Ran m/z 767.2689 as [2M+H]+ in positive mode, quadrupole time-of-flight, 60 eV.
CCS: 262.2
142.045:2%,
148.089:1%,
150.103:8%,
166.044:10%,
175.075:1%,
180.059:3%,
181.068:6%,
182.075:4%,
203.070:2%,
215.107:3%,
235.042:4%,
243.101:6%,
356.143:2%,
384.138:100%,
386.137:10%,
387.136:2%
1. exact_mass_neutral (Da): 383.1304
2. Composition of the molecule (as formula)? C20H21N3O3S
3. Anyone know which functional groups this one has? phenol, thioether, benzene ring
4. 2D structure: c1(C2CC2)nnc(SCc2cc(=O)oc3cc(O)c(CC)cc23)n1C1CC1
